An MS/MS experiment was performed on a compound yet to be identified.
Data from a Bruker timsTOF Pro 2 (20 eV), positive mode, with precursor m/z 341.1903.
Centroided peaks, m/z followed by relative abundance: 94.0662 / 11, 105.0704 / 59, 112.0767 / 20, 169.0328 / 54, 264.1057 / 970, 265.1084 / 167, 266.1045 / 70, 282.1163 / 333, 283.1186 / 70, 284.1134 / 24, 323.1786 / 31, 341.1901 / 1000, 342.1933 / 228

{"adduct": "[M+H]+", "formula": "C17H28N2O3S", "smiles": "S(=O)(=O)(c1ccccc1CC)N1CCC(CO)(NC(C)C)CC1"}
